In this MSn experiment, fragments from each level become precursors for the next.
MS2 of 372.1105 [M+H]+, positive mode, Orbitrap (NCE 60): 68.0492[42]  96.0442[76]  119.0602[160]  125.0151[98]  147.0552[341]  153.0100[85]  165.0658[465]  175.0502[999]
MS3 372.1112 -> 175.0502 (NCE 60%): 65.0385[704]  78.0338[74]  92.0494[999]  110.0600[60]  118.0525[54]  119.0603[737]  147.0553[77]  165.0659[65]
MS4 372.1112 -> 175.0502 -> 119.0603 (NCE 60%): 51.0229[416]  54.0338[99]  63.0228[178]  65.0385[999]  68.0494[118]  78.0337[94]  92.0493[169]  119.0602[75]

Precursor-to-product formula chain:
C19H19ClN3O3+ -(C10H12ClNO)-> C9H7N2O2+ -(C2O2)-> C7H7N2+
1. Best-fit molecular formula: C19H18ClN3O3
2. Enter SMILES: Cn1c(=O)[nH]c2cc(C(=O)N3CCC(Oc4ccccc4Cl)C3)ccc21
